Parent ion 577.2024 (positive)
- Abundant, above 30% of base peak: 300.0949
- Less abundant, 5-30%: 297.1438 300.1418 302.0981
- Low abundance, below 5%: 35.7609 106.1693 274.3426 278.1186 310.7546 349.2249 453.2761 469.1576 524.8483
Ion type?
[2M+Na]+
Determine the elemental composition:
C13H15N3O4
MS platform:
Bruker timsTOF Pro 2
Which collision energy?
20/40/60 eV combined
Collision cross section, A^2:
271.4
